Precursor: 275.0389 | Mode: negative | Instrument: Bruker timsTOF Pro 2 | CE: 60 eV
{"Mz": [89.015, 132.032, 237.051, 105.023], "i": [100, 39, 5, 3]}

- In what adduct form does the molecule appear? [M-H]-
- what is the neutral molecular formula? C14H10ClFN2O
- 2D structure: Cc1ccn(Cc2ccc(F)cc2Cl)c(=O)c1C#N
